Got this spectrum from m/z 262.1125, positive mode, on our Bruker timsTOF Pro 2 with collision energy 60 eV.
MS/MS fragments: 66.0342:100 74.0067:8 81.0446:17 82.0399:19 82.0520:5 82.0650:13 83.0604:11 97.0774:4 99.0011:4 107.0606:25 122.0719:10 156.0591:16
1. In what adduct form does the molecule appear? [M+H]+
2. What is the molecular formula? C12H15N5S
3. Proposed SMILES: Cc1nc(C)cc(Sc2nnc(C3CC3)n2C)n1
4. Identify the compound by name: 4-[(5-cyclopropyl-4-methyl-4H-1,2,4-triazol-3-yl)sulfanyl]-2,6-dimethylpyrimidine
